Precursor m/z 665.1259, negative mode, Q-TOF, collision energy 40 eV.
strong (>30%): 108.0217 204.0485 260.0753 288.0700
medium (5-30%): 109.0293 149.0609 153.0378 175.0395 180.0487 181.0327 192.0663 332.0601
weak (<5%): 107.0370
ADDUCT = [2M-H]-
FORMULA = C16H15NO5S
FRAGMENTS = 288.0700 C15H14NO3S-; 260.0753 C14H14NO2S-; 108.0217 C6H4O2-
SMILES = CC1Oc2ccccc2OC1C(=O)NCc1ccc(C(=O)O)s1
